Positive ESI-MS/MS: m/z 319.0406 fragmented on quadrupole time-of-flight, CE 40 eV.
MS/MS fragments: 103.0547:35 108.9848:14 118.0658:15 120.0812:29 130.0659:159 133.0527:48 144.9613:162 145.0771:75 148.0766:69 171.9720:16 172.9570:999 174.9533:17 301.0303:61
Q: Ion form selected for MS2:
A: [M+H]+
Q: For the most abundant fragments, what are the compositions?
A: 301.0303 C16H11Cl2N2+, 172.9570 C7H3Cl2O+, 145.0771 C9H9N2+, 144.9613 C6H3Cl2+, 130.0659 C9H8N+
Q: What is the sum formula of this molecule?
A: C16H12Cl2N2O
Q: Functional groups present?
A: amide, benzene ring, indole, aryl chloride
Q: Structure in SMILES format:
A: Cc1cc2cc(NC(=O)c3cc(Cl)ccc3Cl)ccc2[nH]1
